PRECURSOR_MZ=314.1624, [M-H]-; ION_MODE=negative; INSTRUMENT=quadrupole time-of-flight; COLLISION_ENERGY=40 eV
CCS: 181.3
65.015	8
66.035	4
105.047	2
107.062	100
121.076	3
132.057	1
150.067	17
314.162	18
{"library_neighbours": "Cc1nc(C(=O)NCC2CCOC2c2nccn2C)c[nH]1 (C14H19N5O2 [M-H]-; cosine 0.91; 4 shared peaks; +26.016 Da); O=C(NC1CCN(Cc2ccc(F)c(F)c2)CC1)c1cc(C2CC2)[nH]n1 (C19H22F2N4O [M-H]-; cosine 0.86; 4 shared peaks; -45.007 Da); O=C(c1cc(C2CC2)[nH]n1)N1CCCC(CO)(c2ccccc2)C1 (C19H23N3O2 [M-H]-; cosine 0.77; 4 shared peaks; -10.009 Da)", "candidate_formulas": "C16H21N5O2 (+0.5 ppm), C15H25NO6 (+4.7 ppm), C9H26FN7S2 (+6.9 ppm); 23 CHNOPSFCl formulas within 10 ppm", "formula": "C16H21N5O2", "fragments": "150.067 C7H8N3O-, 121.076 C7H9N2-, 107.062 C6H7N2-, 66.035 C4H4N-, 65.015 C3HN2-", "smiles": "Cn1nccc1C1OCCC1CNC(=O)c1cc(C2CC2)[nH]n1"}
